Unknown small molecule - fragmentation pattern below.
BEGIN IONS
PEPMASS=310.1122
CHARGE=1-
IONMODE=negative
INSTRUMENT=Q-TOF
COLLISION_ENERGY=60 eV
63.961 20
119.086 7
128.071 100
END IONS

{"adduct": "[M-H]-", "formula": "C15H21NO4S", "smiles": "Cc1cccc(C)c1CS(=O)(=O)N(CC(=O)O)CC1CC1"}
